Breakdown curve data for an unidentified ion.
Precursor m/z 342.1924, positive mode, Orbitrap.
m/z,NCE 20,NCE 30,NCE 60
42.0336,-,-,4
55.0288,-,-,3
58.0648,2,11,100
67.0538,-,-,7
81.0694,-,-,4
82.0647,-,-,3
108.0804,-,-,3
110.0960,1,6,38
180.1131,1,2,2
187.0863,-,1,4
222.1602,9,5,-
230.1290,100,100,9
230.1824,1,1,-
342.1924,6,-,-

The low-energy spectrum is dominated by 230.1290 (C13H16N3O+), the high-energy spectrum by 58.0648 (C3H8N+).
ADDUCT	[M+H]+
FRAGMENTS	230.1290 C13H16N3O+; 110.0960 C7H12N+; 58.0648 C3H8N+
FORMULA	C18H23N5O2
SMILES	CC(C)c1noc(CN2CCCC(COc3cc(C#N)ccn3)C2)n1
